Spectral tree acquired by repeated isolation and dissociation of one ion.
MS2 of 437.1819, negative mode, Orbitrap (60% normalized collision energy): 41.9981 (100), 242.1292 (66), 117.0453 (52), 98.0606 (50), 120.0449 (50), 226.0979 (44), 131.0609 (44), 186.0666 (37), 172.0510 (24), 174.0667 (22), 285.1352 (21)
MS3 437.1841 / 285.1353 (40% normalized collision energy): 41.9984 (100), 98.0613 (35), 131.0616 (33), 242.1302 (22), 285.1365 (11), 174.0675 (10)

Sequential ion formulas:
C23H25N4O5-, minus C8H8O3 gives C15H17N4O2-
Ion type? [M+HCOO]-
Suggest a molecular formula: C22H24N4O3
Annotated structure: COc1ccccc1CNC(=O)C1CCCN(C(=O)c2ccc3[nH]ncc3c2)C1
